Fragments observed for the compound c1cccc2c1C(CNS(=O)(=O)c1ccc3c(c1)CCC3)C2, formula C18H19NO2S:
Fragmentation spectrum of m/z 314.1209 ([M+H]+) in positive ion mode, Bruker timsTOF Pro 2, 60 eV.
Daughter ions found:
above 30% of base peak at m/z 115.055 [C9H7+] 91.055 [C7H7+] 117.071 [C9H9+].
CCS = 172.6
